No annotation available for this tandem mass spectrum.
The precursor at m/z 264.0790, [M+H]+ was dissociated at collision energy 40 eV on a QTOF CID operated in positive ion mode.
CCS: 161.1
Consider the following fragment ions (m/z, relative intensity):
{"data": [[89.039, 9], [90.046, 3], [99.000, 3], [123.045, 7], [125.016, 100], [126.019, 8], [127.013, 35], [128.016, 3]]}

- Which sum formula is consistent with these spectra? C14H14ClNO2
- Give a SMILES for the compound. CCc1occc1C(=O)NCc1ccc(Cl)cc1
